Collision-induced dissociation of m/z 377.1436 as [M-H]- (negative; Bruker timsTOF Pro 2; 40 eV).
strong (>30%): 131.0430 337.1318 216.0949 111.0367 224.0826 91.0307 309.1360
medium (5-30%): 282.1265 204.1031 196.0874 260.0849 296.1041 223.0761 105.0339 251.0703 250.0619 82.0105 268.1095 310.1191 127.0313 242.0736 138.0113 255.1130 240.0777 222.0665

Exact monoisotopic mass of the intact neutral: 378.1503
What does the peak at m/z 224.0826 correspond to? C13H10N3O-
Name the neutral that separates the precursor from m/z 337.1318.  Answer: F2H2
Empirical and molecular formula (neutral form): C18H20F2N4O3
Anyone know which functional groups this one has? amide; benzene ring; morpholine; pyrazole
Structure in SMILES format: C1CN(C(=O)c2cc(NC(=O)c3cnn(C)c3C(F)F)ccc2C)CCO1
